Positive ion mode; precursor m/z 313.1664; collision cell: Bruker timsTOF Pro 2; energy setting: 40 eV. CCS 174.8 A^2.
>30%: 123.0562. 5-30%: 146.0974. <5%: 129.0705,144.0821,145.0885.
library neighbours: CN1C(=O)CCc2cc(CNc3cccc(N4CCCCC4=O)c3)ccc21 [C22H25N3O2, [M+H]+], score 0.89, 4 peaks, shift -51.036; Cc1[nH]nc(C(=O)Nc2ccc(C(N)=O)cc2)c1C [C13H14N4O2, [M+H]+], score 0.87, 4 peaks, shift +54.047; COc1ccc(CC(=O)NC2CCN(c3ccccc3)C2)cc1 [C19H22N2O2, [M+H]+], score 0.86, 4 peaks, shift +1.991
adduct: [M+H]+
candidate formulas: C17H20N4O2 (+1.6 ppm), C13H25FO7 (+2.2 ppm), C15H19F3N4 (+9.4 ppm); 30 CHNOPSFCl formulas within 10 ppm
formula: C17H20N4O2
fragments: 146.0974 C10H12N+, 123.0562 C6H7N2O+
groups: amide; benzene ring; pyrrolidine; pyrazole
smiles: CCc1cc(C(=O)N2CCC(C(N)=O)(c3ccccc3)C2)[nH]n1
